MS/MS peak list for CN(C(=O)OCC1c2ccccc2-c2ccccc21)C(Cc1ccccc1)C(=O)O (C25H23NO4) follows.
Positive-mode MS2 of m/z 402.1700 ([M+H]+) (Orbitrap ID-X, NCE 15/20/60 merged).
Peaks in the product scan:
strong (>30%): 179.086 [C14H11+] 180.102 [C10H14NO2+] 134.096 [C9H12N+] 178.078 [C14H10+]
medium (5-30%): 119.073 [C8H9N+]
weak (<5%): 103.054 [C8H7+]
